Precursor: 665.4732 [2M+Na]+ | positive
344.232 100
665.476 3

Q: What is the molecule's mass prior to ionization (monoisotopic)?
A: 321.2416
Q: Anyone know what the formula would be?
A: C18H31N3O2
Q: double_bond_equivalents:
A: 5
Q: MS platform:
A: Bruker timsTOF Pro 2
Q: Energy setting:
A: stepped 20/40/60 eV
Q: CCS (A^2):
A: 270.9
